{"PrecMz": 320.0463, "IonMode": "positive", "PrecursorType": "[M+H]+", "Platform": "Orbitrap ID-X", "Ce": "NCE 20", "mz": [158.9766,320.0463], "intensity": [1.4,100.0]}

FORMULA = C14H11Cl2N5
SMILES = Clc1ccc(CNc2cc(-n3ccnc3)ncn2)c(Cl)c1
